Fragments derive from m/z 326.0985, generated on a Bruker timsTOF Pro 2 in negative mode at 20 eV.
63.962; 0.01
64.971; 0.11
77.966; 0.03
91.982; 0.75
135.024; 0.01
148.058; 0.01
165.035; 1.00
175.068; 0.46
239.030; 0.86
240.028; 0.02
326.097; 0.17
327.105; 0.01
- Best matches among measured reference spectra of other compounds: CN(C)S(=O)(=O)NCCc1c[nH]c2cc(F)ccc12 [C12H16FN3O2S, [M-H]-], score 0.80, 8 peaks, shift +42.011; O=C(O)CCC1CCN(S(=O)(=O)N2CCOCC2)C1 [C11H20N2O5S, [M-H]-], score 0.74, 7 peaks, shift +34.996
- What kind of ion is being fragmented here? [M-H]-
- Determine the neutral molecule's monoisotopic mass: 327.1053
- Which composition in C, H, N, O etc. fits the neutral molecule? C14H18FN3O3S
- Peak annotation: 239.030 C10H8FN2O2S-, 175.068 C10H8FN2-, 91.982 CH2NO2S-, 64.971 HO2S-
- Annotated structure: O=S(=O)(NCCc1c[nH]c2cc(F)ccc12)N1CCOCC1
- Name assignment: N-[2-(6-fluoro-1H-indol-3-yl)ethyl]morpholine-4-sulfonamide
